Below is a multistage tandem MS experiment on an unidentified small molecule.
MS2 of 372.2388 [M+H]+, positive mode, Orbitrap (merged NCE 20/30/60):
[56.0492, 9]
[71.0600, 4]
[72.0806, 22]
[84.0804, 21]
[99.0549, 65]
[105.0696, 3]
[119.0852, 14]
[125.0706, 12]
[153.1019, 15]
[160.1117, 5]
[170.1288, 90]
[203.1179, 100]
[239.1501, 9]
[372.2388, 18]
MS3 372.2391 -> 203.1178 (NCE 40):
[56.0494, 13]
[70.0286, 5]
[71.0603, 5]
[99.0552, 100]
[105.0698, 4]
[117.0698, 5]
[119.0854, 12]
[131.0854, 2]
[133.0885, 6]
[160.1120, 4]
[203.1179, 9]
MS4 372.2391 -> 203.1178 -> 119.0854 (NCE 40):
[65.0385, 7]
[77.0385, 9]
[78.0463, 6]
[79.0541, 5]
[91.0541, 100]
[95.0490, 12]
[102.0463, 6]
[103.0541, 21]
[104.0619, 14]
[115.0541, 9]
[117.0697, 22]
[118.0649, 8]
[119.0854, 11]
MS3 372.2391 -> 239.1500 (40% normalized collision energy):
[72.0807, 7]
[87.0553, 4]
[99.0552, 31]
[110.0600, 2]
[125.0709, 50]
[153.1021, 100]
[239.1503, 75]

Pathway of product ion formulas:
C20H30N5O2+ -(C8H15N3O)-> C12H15N2O+ -(C3H4N2O)-> C9H11+
C20H30N5O2+ -(C9H11N)-> C11H19N4O2+
Suggest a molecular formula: C20H29N5O2
Enter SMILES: O=C(NCCN1CCc2ccccc2C1)N1CCC(N2CCNC2=O)CC1
